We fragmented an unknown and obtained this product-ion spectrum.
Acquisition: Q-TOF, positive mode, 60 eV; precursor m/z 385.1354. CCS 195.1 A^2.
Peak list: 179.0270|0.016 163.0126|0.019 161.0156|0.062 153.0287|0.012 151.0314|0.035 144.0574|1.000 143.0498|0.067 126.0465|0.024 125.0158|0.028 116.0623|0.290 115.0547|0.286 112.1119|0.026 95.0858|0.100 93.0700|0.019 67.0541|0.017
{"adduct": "[M+H]+", "formula": "C18H25ClN2O3S", "smiles": "CS(=O)(=O)NC1CCCCC1CNC(=O)C1CC1c1ccc(Cl)cc1"}
